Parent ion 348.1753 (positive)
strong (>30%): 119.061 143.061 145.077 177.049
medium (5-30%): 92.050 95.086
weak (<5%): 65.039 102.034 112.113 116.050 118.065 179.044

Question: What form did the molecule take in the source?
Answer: [M+H]+
Question: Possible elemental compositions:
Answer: C18H25N3O2S (+3.7 ppm), C12H25ClF3N5O (-5.6 ppm), C15H21N7O3 (-7.4 ppm), C13H25F4N3OS (+7.4 ppm), C14H29Cl2F2N3 (-7.6 ppm); 47 CHNOPSFCl formulas within 10 ppm
Question: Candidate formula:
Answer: C18H25N3O2S
Question: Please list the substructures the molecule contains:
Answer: amide; alcohol; thioether; benzene ring; imidazole
Question: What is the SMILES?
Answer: CC(SCC(=O)NCC1(O)CCCCC1)c1nc2ccccc2[nH]1
Question: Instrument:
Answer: Bruker timsTOF Pro 2
Question: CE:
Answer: 60 eV
Question: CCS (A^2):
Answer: 188.7
